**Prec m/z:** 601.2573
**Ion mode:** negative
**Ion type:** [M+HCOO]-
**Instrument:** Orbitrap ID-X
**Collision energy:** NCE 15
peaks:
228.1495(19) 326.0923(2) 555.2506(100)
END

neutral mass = 556.2598
formula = C31H33FN6O3
fragments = 555.2506 C31H32FN6O3-; 228.1495 C14H18N3-
neutral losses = CH2O2 (formic acid from the adduct) to 555.2506
smiles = Cc1ccc(-n2nc(C(C)(C)C)cc2NC(=O)NCc2cc(F)ccc2Oc2ccc3c(cnn3CCO)c2)cc1
name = Pexmetinib
